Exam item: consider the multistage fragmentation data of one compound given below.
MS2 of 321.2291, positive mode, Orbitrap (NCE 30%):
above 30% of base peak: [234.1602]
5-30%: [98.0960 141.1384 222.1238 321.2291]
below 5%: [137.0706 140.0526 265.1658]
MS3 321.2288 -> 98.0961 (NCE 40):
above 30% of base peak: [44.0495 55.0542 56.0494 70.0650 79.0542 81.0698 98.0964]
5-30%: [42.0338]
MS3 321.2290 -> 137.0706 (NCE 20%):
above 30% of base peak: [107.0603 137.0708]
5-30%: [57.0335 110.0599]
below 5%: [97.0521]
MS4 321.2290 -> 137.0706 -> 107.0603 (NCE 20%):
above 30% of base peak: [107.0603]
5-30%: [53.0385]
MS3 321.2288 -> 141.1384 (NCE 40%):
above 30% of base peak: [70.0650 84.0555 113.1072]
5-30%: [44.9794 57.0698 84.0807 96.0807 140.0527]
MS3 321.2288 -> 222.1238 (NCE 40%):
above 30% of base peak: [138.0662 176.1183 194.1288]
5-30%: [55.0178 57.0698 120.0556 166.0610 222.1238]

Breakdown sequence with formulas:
C17H29N4O2+ -(C11H17N3O2)-> C6H12N+
C17H29N4O2+ -(C10H20N2O)-> C7H9N2O+ -(CH2O)-> C6H7N2+
C17H29N4O2+ -(C9H12N2O2)-> C8H17N2+
C17H29N4O2+ -(C6H13N)-> C11H16N3O2+
Adduct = [M+H]+
Formula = C17H28N4O2
Smiles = C1CCN(Cc2n[nH]c3c2COCC3)C(CN2CCOCC2)C1
